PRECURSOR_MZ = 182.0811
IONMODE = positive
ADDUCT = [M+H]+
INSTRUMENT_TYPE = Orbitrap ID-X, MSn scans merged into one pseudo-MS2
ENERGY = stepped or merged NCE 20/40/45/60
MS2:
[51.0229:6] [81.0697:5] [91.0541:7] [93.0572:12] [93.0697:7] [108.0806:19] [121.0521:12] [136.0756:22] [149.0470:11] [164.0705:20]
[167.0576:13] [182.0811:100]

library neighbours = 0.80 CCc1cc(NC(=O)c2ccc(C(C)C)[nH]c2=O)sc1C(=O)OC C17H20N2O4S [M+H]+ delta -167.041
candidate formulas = C9H11NO3 (-0.4 ppm), C7H13F2NS (+0.8 ppm), C4H12ClN5O (+4.3 ppm)
formula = C9H11NO3
fragments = 167.0576 C8H9NO3+, 164.0705 C9H10NO2+, 136.0756 C8H10NO+, 121.0521 C7H7NO+, 108.0806 C7H10N+
groups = carboxylic acid, pyridine
smiles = CC(C)c1ccc(C(=O)O)c(=O)[nH]1
